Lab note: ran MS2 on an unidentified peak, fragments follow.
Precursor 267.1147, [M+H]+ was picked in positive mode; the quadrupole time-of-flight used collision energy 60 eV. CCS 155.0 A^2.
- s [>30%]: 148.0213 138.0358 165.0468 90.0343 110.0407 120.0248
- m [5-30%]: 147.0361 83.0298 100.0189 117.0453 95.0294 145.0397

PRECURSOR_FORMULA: C13H16FN2O3+. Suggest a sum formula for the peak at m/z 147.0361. C8H4FN2+. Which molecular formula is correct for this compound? C13H15FN2O3. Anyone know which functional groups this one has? alcohol; benzene ring; pyrimidine; aryl fluoride. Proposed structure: CCOCC(O)Cn1cnc2cccc(F)c2c1=O.
